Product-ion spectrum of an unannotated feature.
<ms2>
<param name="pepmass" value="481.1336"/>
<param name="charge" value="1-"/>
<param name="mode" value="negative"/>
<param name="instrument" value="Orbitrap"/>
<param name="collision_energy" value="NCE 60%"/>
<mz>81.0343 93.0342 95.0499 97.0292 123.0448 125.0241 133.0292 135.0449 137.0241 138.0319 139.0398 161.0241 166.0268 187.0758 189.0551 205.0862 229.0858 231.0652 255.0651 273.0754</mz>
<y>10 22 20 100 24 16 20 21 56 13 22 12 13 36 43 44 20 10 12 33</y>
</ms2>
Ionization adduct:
[M+HCOO]-
So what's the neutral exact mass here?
436.1369
Assigned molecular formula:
C21H24O10
Predicted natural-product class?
Shikimates and Phenylpropanoids; Flavonoids; Flavan-3-ols
2D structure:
OCC1OC(Oc2cc(O)c3c(c2)OC(c2ccc(O)cc2)C(O)C3)C(O)C(O)C1O
In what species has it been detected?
Wisteria floribunda
